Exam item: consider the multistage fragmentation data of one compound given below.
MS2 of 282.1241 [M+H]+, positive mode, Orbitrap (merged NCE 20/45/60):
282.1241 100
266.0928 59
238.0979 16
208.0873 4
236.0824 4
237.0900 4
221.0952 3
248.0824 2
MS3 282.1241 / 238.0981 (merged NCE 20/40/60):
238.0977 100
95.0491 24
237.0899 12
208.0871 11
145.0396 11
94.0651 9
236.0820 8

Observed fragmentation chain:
C16H16N3O2+, minus C2H4O gives C14H12N3O+
1. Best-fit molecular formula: C16H15N3O2
2. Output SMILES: COc1cc2ncnc(Nc3ccccc3)c2cc1OC
3. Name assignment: 6,7-dimethoxy-N-phenylquinazolin-4-amine
